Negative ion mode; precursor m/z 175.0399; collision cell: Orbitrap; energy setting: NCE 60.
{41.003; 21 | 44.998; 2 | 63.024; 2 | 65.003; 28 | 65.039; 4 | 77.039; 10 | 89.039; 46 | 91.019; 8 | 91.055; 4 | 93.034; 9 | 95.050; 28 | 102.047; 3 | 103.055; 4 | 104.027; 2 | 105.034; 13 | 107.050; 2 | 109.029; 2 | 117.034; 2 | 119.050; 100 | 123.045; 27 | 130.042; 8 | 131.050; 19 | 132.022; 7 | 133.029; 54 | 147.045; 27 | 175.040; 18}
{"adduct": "[M-H]-", "neutral_mass": "176.0473", "candidate_formulas": "C8H10F2S (+0.3 ppm), C10H8O3 (-1.0 ppm), C5H9ClN4O (+3.9 ppm)", "formula": "C10H8O3", "class": "Coumarins and derivatives / Hydroxycoumarins", "np_class": "Shikimates and Phenylpropanoids / Coumarins / Simple coumarins", "smiles": "Cc1cc(=O)oc2cc(O)ccc12", "name": "4-methylumbelliferone"}
